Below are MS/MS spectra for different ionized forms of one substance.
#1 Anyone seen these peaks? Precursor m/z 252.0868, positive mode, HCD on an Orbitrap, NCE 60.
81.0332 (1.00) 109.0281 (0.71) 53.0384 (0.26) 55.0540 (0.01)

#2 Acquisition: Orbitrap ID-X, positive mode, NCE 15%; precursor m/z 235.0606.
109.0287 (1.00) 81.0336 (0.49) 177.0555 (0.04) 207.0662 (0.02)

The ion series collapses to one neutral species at 234.0530 from 252.0868 as [M+NH4]+, 234.0533 from 235.0606 as [M+H]+.
- Formula: C12H10O5
- Assign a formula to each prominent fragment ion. from the [M+NH4]+ precursor, 109.0281 C6H5O2+, 81.0332 C5H5O+, 53.0384 C4H5+
- Structural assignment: O=Cc1ccc(COCc2ccc(C=O)o2)o1
- Compound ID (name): Cirsiumaldehyde
